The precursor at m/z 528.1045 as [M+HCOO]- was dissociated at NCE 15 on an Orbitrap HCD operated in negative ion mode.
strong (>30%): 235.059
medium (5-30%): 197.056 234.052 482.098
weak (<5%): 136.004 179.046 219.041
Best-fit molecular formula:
C24H19F2N3O4S
Fragment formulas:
482.098 C24H18F2N3O4S-
What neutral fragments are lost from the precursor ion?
CH2O2 (formic acid from the adduct) to 482.098
Assigned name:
Baloxavir
What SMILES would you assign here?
O=C1c2c(O)c(=O)ccn2N(C2c3ccccc3SCc3c2ccc(F)c3F)C2COCCN12
